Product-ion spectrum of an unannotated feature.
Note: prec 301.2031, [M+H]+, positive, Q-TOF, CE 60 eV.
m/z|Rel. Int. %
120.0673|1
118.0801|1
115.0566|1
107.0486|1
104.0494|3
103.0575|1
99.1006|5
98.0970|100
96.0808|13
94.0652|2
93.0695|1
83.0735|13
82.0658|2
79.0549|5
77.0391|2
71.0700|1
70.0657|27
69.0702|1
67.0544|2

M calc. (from [M+H]+): 301.2031 - 1.0073 = 300.1958 Da
Taking C17H24N4O from the 11 candidates at 10 ppm (+2.7 ppm error, RDBE 8).
How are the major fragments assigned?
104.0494 C7H6N+, loss of C10H19N3O
98.0970 C6H12N+, loss of C11H13N3O
96.0808 C6H10N+, loss of C11H15N3O
83.0735 C5H9N+, loss of C12H16N3O
79.0549 C6H7+, loss of C11H18N4O
70.0657 C4H8N+, loss of C13H17N3O
Substructures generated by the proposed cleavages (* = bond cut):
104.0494 *NCc1ccc(*)cc1
98.0970 *C1CCN(C)CC1
96.0808 *C1CCN(C)CC1
83.0735 *C1CCN(*)CC1
We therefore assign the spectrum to C1CN(C)CCC1Oc1ccc(CNCc2ncc[nH]2)cc1, a compound of formula C17H24N4O.
